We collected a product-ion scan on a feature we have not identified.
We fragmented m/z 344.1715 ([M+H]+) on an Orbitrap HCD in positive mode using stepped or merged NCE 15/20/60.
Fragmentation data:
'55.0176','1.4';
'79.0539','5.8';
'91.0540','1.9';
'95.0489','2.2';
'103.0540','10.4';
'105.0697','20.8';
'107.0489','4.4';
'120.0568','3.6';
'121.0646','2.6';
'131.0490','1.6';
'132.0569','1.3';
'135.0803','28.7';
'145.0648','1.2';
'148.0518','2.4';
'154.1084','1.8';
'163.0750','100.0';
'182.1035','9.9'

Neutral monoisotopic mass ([M+H]+): 344.1715 - 1.0073 = 343.1642 Da
Of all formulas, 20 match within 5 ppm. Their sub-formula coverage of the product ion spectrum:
C17H21N5O3 -0.6 ppm, 100%
C12H22ClN9O +1.9 ppm, 100%
C11H22N9O2P +2.4 ppm, 100%
Fragment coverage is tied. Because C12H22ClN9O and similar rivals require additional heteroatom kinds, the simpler C17H21N5O3 is chosen (-0.6 ppm; RDBE 10).
Proposed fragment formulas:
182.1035 C7H12N5O+, loss of C10H10O2
163.0750 C10H11O2+, loss of C7H11N5O
135.0803 C9H11O+, loss of C8H11N5O2
120.0568 C8H8O+, loss of C9H14N5O2
107.0489 C7H7O+, loss of C10H15N5O2
105.0697 C8H9+, loss of C9H13N5O3
103.0540 C8H7+, loss of C9H15N5O3
79.0539 C6H7+, loss of C11H15N5O3
Each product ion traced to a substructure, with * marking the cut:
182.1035 *n1cc(CN2CCNC(=O)C2)nn1
163.0750 *C1CCOc2ccc(OC)cc21
135.0803 *c1ccc2c(c1)C(*)CCO2
107.0489 *c1ccc(OC)cc1*
We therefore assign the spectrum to COc1ccc2c(c1)C(n1cc(CN3CCNC(=O)C3)nn1)CCO2, a compound of formula C17H21N5O3.
